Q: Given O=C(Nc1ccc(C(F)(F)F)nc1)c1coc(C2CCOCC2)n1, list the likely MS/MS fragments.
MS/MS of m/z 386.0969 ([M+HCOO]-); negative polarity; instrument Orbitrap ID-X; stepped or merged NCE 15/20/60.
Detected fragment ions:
#1 146.0217 ... 28
#2 152.0710 ... 72
#3 161.0325 ... 66
#4 187.0117 ... 96
#5 199.0355 ... 142
#6 200.0434 ... 47
#7 283.0931 ... 34
#8 340.0915 ... 1000
